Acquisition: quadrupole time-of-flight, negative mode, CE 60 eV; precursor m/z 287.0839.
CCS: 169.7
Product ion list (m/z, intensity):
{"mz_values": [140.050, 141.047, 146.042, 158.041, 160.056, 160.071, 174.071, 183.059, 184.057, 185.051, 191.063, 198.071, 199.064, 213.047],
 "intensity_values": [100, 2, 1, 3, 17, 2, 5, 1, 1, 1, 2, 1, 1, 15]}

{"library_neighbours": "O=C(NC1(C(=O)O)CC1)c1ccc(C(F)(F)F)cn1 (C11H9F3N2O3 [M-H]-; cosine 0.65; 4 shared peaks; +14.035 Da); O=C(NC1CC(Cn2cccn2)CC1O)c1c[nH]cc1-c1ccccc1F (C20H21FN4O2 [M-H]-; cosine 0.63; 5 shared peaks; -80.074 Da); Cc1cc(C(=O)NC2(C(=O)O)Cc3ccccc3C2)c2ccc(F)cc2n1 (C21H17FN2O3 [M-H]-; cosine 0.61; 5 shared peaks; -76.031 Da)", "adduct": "[M-H]-", "neutral_mass": "288.0910", "candidate_formulas": "C15H13FN2O3 (+0.5 ppm), C12H17ClF4O (+2.7 ppm), C9H19Cl2FN4O (-2.8 ppm); 47 CHNOPSFCl formulas within 10 ppm", "formula": "C15H13FN2O3", "fragments": "213.047 C12H6FN2O-, 160.056 C10H7FN-, 140.050 C10H6N-", "groups": "carboxylic acid; amide; benzene ring; pyridine; aryl fluoride", "smiles": "Cc1cc(C(=O)NC2(C(=O)O)CC2)c2ccc(F)cc2n1"}
